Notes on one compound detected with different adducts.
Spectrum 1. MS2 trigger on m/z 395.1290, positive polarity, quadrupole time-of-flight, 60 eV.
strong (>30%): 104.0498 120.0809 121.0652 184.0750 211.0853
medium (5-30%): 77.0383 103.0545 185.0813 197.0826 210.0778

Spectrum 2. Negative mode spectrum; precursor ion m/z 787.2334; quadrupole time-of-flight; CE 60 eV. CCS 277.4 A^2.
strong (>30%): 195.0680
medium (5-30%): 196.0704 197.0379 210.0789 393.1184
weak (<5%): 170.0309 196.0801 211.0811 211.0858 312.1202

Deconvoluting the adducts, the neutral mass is 394.1217 from 395.1290 as [M+H]+; 394.1203 from 787.2334 as [2M-H]-.
1. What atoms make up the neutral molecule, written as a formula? C19H18N6O2S
2. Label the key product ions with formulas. from the [M+H]+ precursor, 210.0778 C11H8N5+; 197.0826 C11H9N4+; 120.0809 C8H10N+; 103.0545 C8H7+; 77.0383 C6H5+
3. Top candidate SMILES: Cc1cc(S(N)(=O)=O)ccc1CNc1ccc2nnc(-c3ccccc3)n2n1
